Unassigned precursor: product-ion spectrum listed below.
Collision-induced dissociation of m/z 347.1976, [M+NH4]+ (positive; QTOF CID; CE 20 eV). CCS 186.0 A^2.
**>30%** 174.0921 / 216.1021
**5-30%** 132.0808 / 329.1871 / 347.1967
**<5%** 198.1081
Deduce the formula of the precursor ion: C17H24FN6O+. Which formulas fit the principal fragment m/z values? 216.1021 C11H12N4O+; 174.0921 C11H12NO+. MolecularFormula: C17H20FN5O. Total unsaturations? 10. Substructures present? amide, aniline nitrogen, pyridine, pyrrolidine, pyrimidine. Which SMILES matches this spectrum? CN(CC1CC(F)CN1c1ccncn1)C(=O)Cc1cccnc1.
